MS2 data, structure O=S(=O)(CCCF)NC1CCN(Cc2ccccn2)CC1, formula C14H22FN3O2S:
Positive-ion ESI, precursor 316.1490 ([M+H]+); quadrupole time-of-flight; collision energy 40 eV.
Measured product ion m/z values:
121.077 999
175.124 847
92.050 430
93.058 280 C6H7N+
237.107 246 C9H18FN2O2S+
144.081 202
83.074 144 C5H9N+
146.097 141
111.092 132 C6H11N2+
316.150 128 C14H23FN3O2S+
82.066 113 C5H8N+
147.092 106 C9H11N2+
132.081 105 C9H10N+
158.097 98 C11H12N+
173.108 94
94.066 94
96.081 83 C6H10N+
80.050 74
130.066 72
194.065 67 C7H13FNO2S+
